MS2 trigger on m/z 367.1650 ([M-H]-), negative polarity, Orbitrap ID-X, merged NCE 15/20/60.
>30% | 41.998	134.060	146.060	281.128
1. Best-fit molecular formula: C21H24N2O4
2. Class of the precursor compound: Peptidomimetics / Hybrid peptides
3. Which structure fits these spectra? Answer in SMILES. COC(=O)CCNC(=O)C(Cc1ccccc1)NC(=O)c1ccc(C)cc1
